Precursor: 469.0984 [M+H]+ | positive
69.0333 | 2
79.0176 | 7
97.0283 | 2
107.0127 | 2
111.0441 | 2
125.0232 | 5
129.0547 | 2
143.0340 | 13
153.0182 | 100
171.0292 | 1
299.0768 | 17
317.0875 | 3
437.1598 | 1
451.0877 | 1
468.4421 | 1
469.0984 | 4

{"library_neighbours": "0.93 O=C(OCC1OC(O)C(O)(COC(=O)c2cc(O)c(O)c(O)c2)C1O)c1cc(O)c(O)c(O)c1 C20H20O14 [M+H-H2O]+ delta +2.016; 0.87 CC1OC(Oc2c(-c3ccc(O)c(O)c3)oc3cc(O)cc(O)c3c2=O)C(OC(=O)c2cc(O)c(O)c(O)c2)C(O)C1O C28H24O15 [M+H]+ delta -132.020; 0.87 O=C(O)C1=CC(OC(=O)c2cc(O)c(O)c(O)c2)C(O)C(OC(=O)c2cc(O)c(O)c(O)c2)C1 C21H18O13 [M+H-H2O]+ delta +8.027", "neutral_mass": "468.0904", "formula": "C20H20O13", "class": "Benzene and substituted derivatives / Benzoic acids and derivatives", "smiles": "O=C(OCC1OCC(OC(=O)c2cc(O)c(O)c(O)c2)C(O)C1O)c1cc(O)c(O)c(O)c1", "name": "Ginnalin a", "main_family": "Sapindaceae", "instrument": "Orbitrap ID-X", "collision_energy": "NCE 15/20/60 merged"}
